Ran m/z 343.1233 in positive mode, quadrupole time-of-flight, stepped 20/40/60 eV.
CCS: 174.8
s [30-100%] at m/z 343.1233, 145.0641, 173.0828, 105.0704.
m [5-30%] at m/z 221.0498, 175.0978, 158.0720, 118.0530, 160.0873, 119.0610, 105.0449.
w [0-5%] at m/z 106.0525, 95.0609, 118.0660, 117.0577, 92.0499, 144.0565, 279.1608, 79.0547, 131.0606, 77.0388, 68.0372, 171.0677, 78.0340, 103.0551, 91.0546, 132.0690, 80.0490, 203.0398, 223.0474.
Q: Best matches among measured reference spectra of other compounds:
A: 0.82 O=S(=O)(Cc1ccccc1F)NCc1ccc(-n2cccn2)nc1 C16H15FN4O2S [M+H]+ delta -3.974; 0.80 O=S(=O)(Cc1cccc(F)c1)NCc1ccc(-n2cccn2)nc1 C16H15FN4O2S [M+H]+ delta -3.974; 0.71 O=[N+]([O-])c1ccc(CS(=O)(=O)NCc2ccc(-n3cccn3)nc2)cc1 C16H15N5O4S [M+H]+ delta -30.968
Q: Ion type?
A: [M+H]+
Q: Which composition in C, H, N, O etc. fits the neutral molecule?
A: C17H18N4O2S
Q: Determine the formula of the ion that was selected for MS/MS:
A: C17H19N4O2S+
Q: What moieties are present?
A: sulfonamide, benzene ring, pyridine, pyrazole
Q: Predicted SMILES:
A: Cc1ccccc1CS(=O)(=O)NCc1ccc(-n2cccn2)nc1
